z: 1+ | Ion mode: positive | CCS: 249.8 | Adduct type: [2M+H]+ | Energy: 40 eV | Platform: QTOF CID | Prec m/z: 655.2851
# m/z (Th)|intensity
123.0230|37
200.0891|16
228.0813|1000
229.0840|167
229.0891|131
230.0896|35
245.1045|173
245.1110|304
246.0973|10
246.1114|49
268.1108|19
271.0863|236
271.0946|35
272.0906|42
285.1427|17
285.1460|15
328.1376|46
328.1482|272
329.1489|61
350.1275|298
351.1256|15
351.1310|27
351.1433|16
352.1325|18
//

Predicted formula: C18H18FN3O2. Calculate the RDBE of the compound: 11. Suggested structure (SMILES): O=C(NCc1cccc(NC(=O)c2ccc(F)cc2)c1)NC1CC1.
